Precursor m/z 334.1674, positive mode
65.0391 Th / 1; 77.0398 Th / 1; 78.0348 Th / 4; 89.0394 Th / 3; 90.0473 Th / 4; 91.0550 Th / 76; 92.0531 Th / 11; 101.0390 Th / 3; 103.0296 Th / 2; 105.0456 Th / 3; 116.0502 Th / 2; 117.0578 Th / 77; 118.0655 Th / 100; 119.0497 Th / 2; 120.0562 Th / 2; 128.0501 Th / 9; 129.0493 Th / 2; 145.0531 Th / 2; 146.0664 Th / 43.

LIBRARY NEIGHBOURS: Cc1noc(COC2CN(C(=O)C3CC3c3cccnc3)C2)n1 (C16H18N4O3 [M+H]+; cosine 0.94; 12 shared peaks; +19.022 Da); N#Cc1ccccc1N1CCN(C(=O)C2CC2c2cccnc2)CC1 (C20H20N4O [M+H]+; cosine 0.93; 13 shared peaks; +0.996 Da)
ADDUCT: [M+H]+
FORMULA: C19H19N5O
FRAGMENTS: 128.0501 C9H6N+, 118.0655 C8H8N+, 117.0578 C8H7N+, 105.0456 C6H5N2+, 91.0550 C7H7+, 90.0473 C7H6+, 89.0394 C7H5+, 78.0348 C5H4N+
SMILES: N#Cc1cccnc1N1CCN(C(=O)C2CC2c2cccnc2)CC1
INSTRUMENT: Bruker timsTOF Pro 2
COLLISION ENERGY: 60 eV
CCS: 177.9
